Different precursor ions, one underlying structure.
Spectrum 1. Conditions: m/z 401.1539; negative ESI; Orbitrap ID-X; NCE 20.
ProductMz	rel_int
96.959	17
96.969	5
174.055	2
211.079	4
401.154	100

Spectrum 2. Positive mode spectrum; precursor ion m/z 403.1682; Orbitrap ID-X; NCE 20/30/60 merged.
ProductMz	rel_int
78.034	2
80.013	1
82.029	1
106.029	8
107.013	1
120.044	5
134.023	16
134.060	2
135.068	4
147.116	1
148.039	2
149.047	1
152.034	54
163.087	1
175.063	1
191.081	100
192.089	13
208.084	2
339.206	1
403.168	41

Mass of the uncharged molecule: 402.1612 from 401.1539 as [M-H]-; 402.1609 from 403.1682 as [M+H]+.
FORMULA	C21H26N2O4S
FRAGMENTS	from the [M+H]+ precursor, 192.089 C10H12N2O2+; 191.081 C10H11N2O2+; 134.023 C7H4NO2+; 120.044 C7H6NO+; 106.029 C6H4NO+
SMILES	Cc1c(C)c(C)c(S(=O)(=O)Nc2ccc3c(c2)C(=O)N(C)CCO3)c(C)c1C
